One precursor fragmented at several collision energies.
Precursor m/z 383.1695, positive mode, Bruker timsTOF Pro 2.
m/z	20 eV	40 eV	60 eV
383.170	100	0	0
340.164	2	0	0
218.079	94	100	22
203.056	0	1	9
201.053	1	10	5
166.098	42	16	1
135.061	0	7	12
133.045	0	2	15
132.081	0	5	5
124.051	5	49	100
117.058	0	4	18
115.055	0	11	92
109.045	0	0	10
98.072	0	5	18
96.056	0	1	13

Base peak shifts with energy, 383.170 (C18H22F3N4O2+) first, then 124.051 (C5H6N3O+) at the top of the ramp.
Adduct: [M+H]+
Fragments: 218.079 C10H11F3NO+; 166.098 C8H12N3O+; 124.051 C5H6N3O+; 115.055 C9H7+; 98.072 C4H8N3+; 96.056 C4H6N3+
Formula: C18H21F3N4O2
Smiles: FC(F)(F)Oc1cccc(C2(NC(=O)Nc3cc(C)n(C(C)C)n3)CC2)c1
